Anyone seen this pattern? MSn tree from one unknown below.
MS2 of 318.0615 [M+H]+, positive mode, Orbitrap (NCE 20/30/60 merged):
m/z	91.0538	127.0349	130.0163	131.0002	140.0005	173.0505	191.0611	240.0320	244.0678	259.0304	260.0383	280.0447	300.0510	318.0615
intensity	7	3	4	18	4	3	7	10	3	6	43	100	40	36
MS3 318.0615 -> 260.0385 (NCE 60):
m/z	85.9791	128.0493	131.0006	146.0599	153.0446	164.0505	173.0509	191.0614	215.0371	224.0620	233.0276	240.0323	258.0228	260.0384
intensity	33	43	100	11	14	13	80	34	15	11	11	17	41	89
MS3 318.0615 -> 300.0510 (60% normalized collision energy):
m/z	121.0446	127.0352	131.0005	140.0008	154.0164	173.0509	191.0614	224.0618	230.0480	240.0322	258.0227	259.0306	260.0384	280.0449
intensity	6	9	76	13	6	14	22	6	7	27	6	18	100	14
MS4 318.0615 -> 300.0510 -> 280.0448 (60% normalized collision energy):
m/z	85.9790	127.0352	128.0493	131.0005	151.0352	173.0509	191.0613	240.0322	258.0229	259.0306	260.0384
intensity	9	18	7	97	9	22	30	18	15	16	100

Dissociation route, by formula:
C13H12ClF3N3O+ -(F2H4O)-> C13H8ClFN3+
C13H12ClF3N3O+ -(H2O)-> C13H10ClF3N3+ -(FH)-> C13H9ClF2N3+
formula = C13H11ClF3N3O
smiles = OC(CNc1ncc(Cl)cn1)(c1ccccc1)C(F)(F)F
